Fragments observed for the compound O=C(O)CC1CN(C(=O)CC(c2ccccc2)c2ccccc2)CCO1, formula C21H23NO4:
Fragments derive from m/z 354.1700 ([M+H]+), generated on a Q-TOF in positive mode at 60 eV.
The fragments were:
No.          mz           rel_int      Annotation
1            86.061       7            C4H8NO+
2            88.040       3            C3H6NO2+
3            128.072      2            C6H10NO2+
4            141.071      4
5            151.055      8
6            152.063      98
7            165.071      100          C13H9+
8            167.086      91           C13H11+
